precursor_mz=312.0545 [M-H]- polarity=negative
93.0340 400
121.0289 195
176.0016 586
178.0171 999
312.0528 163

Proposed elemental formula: C16H12ClN3O2
What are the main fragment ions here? 178.0171 C8H5ClN3-, 176.0016 C8H3ClN3-, 121.0289 C7H5O2-, 93.0340 C6H5O-
Hydrogen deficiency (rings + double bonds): 12
Structural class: Benzodiazines
Substructures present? benzene ring; pyrimidine; aryl chloride
Structural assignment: Clc1ccc2ncnc(NCc3ccc4c(c3)OCO4)c2c1
So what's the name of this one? MBCQ
Instrument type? Orbitrap ID-X
Collision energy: NCE 45
